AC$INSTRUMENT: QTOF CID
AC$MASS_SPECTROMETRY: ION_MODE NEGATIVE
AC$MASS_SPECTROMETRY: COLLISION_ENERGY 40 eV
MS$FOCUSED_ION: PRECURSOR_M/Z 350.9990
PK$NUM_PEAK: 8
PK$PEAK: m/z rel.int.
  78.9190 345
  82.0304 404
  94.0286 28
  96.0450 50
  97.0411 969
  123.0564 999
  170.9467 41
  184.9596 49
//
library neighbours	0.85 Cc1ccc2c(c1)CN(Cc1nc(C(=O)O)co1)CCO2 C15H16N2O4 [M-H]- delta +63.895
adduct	[M-H]-
formula	C14H13BrN2O4
fragments	184.9596 C7H6BrO-, 123.0564 C6H7N2O-, 97.0411 C4H5N2O-, 82.0304 C4H4NO-, 78.9190 Br-
diagnostic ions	78.9190 = bromide
name	2-[(8-bromo-2,3,4,5-tetrahydro-1,4-benzoxazepin-4-yl)methyl]-1,3-oxazole-4-carboxylic acid
smiles	O=C(O)c1coc(CN2CCOc3cc(Br)ccc3C2)n1
